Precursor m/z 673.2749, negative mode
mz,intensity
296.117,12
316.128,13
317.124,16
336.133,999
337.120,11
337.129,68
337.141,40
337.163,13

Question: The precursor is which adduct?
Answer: [2M-H]-
Question: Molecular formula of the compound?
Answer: C17H18F3N3O
Question: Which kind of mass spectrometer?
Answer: Bruker timsTOF Pro 2
Question: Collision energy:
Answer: 20 eV
Question: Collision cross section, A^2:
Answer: 255.3
